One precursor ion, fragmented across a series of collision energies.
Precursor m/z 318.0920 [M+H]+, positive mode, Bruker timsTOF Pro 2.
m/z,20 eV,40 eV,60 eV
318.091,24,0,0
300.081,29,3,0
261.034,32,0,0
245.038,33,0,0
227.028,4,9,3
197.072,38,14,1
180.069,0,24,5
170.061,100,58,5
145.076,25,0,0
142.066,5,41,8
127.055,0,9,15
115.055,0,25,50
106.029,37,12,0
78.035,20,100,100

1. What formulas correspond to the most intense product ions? 300.081 C15H14N3O2S+; 261.034 C12H9N2O3S+; 245.038 C12H9N2O2S+; 197.072 C12H9N2O+; 106.029 C6H4NO+; 78.035 C5H4N+
2. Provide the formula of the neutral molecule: C15H15N3O3S
3. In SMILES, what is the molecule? C(=O)(Nc1cccc(S(=O)(=O)NC2CC2)c1)c1ccccn1
